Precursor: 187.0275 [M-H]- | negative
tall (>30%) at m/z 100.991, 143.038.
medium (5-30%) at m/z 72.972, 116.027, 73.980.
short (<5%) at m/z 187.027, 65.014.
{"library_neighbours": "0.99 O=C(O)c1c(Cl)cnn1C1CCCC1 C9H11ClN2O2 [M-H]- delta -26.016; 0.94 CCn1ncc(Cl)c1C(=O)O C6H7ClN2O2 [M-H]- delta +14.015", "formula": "C7H9ClN2O2", "neutral_losses": "CO2 (carbon dioxide) to 143.038", "groups": "carboxylic acid; pyrazole; aryl chloride", "smiles": "CC(C)n1ncc(Cl)c1C(=O)O", "instrument": "Orbitrap ID-X", "collision_energy": "merged NCE 15/20/60"}
